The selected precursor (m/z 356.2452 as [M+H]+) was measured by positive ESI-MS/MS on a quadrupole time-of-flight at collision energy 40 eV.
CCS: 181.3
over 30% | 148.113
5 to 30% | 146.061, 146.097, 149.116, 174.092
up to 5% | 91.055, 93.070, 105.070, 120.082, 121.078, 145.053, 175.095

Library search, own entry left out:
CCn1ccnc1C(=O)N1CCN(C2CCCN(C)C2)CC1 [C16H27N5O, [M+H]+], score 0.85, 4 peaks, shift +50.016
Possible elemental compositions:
C20H29N5O (+2.0 ppm), C19H34ClN3O (-3.1 ppm), C20H37NS2 (+3.3 ppm), C17H33N5OS (-7.5 ppm), C14H34ClN5O3 (+8.2 ppm); 18 CHNOPSFCl formulas within 10 ppm
Suggest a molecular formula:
C20H29N5O
To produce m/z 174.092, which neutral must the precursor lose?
C9H18N4
Resolved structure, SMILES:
CCN(Cc1ccc(CN(C)C)cc1)C(=O)NC1CCc2[nH]ncc2C1
